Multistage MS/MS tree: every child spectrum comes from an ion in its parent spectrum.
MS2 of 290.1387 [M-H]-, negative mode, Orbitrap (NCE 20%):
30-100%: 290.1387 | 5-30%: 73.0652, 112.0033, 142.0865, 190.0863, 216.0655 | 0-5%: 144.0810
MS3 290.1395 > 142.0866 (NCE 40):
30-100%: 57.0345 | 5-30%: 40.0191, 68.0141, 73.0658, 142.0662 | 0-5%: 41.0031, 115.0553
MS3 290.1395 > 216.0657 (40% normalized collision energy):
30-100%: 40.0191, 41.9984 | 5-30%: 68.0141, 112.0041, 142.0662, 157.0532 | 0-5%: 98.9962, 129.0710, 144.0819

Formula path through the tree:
C16H20NO4- -(C9H8O2)-> C7H12NO2-
C16H20NO4- -(C4H10O)-> C12H10NO3-
Formula	C16H21NO4
Smiles	CC(C)(C)OC(=O)N1CC(c2ccccc2)CC1C(=O)O
